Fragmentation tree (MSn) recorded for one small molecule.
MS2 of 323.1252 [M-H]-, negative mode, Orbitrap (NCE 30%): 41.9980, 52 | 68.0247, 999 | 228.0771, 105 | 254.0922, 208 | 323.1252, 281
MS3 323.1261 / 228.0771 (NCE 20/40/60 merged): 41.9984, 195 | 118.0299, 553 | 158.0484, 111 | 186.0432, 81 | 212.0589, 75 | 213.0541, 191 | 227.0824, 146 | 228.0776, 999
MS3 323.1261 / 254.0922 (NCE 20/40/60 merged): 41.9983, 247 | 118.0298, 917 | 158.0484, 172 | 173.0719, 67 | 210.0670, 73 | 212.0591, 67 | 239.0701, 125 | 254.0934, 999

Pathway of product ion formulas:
C16H15N6O2-, minus C4H5N3 gives C12H10N3O2-
1. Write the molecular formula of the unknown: C16H16N6O2
2. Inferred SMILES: COc1ccccc1-c1cc(C(=O)N2CC(n3nccn3)C2)[nH]n1
